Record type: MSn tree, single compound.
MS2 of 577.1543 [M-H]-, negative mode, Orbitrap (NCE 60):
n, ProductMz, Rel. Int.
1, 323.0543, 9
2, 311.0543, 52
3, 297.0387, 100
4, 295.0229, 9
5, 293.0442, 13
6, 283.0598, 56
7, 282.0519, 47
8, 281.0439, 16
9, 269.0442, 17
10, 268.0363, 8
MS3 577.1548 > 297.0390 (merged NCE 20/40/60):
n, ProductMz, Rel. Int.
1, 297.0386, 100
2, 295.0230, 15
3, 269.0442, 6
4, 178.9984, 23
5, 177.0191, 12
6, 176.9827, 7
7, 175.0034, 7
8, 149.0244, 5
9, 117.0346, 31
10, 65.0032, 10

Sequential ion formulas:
C27H29O14- -(C11H20O8)-> C16H9O6-
Q: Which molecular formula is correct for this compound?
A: C27H30O14
Q: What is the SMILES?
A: CC1OC(Oc2cc(O)c3c(=O)cc(-c4ccc(O)cc4)oc3c2C2OC(CO)C(O)C(O)C2O)C(O)C(O)C1O
